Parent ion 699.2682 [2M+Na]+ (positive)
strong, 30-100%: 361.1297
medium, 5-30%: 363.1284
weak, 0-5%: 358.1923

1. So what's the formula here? C17H23ClN2O3
2. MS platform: Bruker timsTOF Pro 2
3. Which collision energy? stepped 20/40/60 eV
4. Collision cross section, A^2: 267.8
